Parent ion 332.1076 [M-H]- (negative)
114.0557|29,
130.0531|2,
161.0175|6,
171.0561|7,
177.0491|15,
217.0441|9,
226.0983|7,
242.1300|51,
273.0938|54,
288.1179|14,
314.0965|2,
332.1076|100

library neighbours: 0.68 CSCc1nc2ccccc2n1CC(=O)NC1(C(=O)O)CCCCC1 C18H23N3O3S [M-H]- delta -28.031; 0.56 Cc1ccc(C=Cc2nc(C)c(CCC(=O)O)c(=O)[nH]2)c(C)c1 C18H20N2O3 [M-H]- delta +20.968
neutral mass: 333.1147
formula: C16H19N3O3S
fragments: 288.1179 C15H18N3OS-; 242.1300 C14H16N3O-; 217.0441 C11H9N2OS-; 177.0491 C9H9N2S-; 114.0557 C5H8NO2-
smiles: CSCc1nc2ccccc2n1CC(=O)N1CCCC1C(=O)O
instrument: Bruker timsTOF Pro 2
collision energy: 20 eV
ccs: 179.6
